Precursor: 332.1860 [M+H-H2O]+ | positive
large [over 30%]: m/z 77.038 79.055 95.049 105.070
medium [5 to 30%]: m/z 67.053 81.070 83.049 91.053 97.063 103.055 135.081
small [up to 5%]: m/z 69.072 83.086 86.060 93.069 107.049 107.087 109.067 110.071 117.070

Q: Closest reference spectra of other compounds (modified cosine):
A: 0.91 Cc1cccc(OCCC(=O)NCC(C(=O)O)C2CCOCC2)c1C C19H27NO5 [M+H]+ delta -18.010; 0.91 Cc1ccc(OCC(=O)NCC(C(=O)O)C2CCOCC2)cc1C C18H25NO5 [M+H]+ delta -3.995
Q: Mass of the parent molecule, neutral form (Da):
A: 349.1889
Q: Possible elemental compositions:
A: C19H27NO5 (+1.0 ppm), C17H26F3NO3 (+8.0 ppm), C15H23N7O3 (+8.7 ppm); 30 CHNOPSFCl formulas within 10 ppm
Q: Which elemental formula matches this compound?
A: C19H27NO5
Q: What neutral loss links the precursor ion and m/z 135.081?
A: C10H15NO3
Q: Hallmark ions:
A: 77.038 = phenyl
Q: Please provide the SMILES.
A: c1cc(C)c(OCCC(=O)NCC(C(=O)O)C2CCOCC2)cc1C
Q: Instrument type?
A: Bruker timsTOF Pro 2
Q: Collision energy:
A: 60 eV
Q: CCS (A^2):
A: 183.9
